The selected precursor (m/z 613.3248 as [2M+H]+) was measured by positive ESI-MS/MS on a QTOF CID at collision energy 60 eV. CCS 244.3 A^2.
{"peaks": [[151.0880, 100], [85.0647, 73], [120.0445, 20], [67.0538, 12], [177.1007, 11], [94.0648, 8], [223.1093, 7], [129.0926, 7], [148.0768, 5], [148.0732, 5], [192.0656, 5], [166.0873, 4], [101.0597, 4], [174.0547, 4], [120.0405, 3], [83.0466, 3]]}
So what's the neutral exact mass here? 306.1580
Give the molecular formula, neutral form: C16H22N2O4
Sum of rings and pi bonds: 7
Notes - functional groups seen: amide; benzene ring
In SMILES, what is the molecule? CNC(=O)c1ccc(NC(=O)C(C)OCC2CCCO2)cc1
